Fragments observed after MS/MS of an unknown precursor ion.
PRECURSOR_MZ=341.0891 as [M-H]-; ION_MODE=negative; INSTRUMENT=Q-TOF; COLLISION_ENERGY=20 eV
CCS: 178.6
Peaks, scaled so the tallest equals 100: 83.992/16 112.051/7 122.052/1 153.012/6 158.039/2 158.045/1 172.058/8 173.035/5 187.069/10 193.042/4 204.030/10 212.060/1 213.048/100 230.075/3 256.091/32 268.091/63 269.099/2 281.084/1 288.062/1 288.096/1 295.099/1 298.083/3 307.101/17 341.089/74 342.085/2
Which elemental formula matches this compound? C14H16F2N4O2S
Give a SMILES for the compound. CC(NC(=O)NCc1ccnc(OCC(F)F)c1)c1nccs1
What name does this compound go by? 1-{[2-(2,2-difluoroethoxy)pyridin-4-yl]methyl}-3-[1-(1,3-thiazol-2-yl)ethyl]urea
